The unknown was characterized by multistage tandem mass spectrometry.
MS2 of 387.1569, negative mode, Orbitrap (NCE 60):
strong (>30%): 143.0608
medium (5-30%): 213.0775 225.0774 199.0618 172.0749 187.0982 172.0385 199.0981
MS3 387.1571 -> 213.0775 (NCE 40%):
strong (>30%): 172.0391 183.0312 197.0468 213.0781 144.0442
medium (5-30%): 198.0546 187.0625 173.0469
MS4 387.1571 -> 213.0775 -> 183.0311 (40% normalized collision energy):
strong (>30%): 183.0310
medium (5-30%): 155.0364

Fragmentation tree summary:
C21H19N6O2- -(C10H10N2O)-> C11H9N4O- -(C2H6)-> C9H3N4O-
ADDUCT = [M-H]-
FORMULA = C21H20N6O2
SMILES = c1cc2nc(N3CCOCC3)[nH]c2cc1NC(=O)c1cn[nH]c1-c1ccccc1
NAME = N-[2-(morpholin-4-yl)-1H-1,3-benzodiazol-5-yl]-3-phenyl-1H-pyrazole-4-carboxamide
